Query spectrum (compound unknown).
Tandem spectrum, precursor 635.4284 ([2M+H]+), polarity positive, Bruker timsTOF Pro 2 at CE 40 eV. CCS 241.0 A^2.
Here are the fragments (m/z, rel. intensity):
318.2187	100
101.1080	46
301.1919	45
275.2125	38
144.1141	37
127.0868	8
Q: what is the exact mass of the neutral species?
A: 317.2103
Q: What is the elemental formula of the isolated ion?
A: C36H55N6O4+
Q: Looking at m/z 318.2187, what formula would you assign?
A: C18H28N3O2+
Q: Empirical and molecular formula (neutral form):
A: C18H27N3O2
Q: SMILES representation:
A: Cc1ccc(CCCCC(=O)N2CCCN(C(N)=O)CC2)cc1
